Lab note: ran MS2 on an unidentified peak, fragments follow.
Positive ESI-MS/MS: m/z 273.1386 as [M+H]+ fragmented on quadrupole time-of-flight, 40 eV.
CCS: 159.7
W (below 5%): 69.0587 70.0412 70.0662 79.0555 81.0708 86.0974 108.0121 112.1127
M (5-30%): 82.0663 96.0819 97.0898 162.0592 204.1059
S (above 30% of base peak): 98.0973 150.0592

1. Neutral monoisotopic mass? 272.1307
2. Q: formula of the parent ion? C11H21N4O2S+
3. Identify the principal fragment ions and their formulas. 204.1059 C9H18NO2S+, 162.0592 C6H12NO2S+, 150.0592 C5H12NO2S+, 98.0973 C6H12N+, 97.0898 C6H11N+, 96.0819 C6H10N+, 82.0663 C5H8N+, 70.0412 C2H4N3+
4. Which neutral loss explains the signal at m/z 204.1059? C2H3N3
5. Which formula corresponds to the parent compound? C11H20N4O2S
6. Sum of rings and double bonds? 4
7. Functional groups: sulfonamide; piperidine
8. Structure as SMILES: CCCS(=O)(=O)N1CCCC(Cn2cncn2)C1
9. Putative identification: 1-(propane-1-sulfonyl)-3-[(1H-1,2,4-triazol-1-yl)methyl]piperidine
